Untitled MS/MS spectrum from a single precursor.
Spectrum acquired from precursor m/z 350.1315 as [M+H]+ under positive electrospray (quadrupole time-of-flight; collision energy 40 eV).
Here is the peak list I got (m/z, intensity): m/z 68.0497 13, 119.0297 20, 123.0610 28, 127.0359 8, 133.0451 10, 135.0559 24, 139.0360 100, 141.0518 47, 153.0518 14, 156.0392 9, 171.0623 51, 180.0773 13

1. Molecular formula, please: C17H17F2N3O3
2. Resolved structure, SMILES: COCC(NC(=O)c1cc(=O)[nH]c(C2CC2)n1)c1ccc(F)c(F)c1
